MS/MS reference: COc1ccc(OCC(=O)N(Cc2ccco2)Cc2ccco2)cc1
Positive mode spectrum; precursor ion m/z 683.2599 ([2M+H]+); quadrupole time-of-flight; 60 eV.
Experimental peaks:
81.033,1000 (C5H5O+)
108.044,41 (C6H6NO+)
115.056,59
137.060,424 (C8H9O2+)
159.045,75 (C10H7O2+)
161.058,156
165.056,51 (C9H9O3+)
177.055,68
178.089,55 (C10H12NO2+)
217.087,50
